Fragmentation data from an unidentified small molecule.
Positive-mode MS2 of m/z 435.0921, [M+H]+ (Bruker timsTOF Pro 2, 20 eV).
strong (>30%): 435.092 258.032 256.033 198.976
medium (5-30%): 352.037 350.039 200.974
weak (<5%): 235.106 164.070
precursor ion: C20H24BrN2O4+
fragments: 256.033 C11H15BrNO+; 198.976 C8H8BrO+; 164.070 C9H10NO2+
formula: C20H23BrN2O4
rdbe: 10
groups: amide, methoxy, tertiary amine, benzene ring, aryl bromide
smiles: O1CCOc2ccc(NC(=O)C(C)N(C)Cc3cc(Br)ccc3OC)cc21
